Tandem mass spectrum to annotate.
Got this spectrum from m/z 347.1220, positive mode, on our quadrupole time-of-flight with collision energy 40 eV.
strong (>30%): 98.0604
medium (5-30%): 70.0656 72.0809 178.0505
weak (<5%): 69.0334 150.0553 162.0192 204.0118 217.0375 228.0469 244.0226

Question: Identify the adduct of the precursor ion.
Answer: [M+H]+
Question: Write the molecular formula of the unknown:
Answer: C15H17F3N2O4
Question: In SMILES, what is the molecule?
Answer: COC(=O)c1ccc(NC(=O)N2CCCC2)c(OCC(F)(F)F)c1
